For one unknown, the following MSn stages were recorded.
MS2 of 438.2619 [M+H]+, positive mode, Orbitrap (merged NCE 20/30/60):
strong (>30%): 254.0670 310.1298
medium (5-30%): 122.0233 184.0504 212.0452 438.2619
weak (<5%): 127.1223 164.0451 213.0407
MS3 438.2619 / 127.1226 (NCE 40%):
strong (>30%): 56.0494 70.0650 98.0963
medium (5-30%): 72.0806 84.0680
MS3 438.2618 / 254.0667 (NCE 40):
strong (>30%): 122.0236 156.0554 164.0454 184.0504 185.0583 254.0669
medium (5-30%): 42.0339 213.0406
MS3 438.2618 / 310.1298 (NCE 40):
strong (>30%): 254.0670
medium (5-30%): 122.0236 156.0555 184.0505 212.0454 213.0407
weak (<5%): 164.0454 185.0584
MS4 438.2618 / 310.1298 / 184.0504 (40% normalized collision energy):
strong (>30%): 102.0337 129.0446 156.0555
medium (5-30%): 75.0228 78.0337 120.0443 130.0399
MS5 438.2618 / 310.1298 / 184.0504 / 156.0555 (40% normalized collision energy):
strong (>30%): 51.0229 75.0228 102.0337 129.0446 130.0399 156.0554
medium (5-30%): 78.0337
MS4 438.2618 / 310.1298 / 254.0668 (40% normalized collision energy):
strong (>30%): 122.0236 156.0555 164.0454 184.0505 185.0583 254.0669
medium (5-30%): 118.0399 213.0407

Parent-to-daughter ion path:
C23H32N7O2+, minus C16H17N5O2 gives C7H15N2+
C23H32N7O2+, minus C11H24N2 gives C12H8N5O2+
C23H32N7O2+, minus C7H16N2 gives C16H16N5O2+, minus C6H10N2O gives C10H6N3O+, minus CO gives C9H6N3+
C23H32N7O2+, minus C7H16N2 gives C16H16N5O2+, minus C4H8 gives C12H8N5O2+
Question: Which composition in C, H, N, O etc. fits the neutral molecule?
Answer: C23H31N7O2
Question: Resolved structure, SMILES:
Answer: CCCN1CCN(C(=O)c2cnn(-c3cc(-c4nc(C(C)(C)C)no4)ccn3)c2C)CC1
